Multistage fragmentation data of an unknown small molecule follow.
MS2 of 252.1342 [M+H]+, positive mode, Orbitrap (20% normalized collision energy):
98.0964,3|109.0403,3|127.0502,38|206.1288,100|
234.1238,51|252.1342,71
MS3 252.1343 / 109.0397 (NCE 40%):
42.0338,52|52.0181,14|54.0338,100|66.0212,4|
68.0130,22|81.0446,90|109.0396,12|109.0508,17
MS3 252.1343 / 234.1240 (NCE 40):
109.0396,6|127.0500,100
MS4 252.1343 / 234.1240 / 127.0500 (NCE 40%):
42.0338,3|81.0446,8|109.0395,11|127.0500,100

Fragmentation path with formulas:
C12H18N3O3+, minus C7H13NO2 gives C5H5N2O+
C12H18N3O3+, minus H2O gives C12H16N3O2+
1. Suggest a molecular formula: C12H17N3O3
2. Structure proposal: Cn1cnc(C(=O)N2CCCC(C)(C(=O)O)C2)c1
